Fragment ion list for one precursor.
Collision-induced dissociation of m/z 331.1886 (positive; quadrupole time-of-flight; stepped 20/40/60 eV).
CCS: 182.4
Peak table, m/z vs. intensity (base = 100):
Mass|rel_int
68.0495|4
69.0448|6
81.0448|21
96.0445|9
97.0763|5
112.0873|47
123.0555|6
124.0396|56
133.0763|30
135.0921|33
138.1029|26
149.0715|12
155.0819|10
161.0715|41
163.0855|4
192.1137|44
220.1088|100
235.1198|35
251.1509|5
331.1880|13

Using [M+H]+, the arithmetic 331.1886 - 1.0073 gives 330.1813 Da for M.
Formula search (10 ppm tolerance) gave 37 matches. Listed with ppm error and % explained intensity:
C13H23FN6O3 -0.7 ppm, 64%
C16H22N6O2 +2.7 ppm, 100%
C11H23ClN10 +5.3 ppm, 87%
Fragment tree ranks C16H22N6O2 first (+2.7 ppm, RDBE 9).
Breaking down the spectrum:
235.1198 C11H15N4O2+, loss of C5H8N2
220.1088 C11H14N3O2+, loss of C5H9N3
192.1137 C10H14N3O+, loss of C6H9N3O
161.0715 C9H9N2O+, loss of C7H14N4O
135.0921 C8H11N2+, loss of C8H12N4O2
124.0396 C6H6NO2+, loss of C10H17N5
112.0873 C5H10N3+, loss of C11H13N3O2
Observed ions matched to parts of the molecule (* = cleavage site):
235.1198 *C1C(C(=O)N(C)Cc2ncc[nH]2)CC(=O)N1C
220.1088 *C(=O)C1CC(=O)N(C)C1c1cnn(C)c1C
192.1137 *C1CC(=O)N(C)C1c1cnn(C)c1C
124.0396 *C(=O)C1CC(=O)N(C)C1*
In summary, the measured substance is Cc1c(C2C(C(=O)N(C)Cc3ncc[nH]3)CC(=O)N2C)cnn1C, of composition C16H22N6O2.
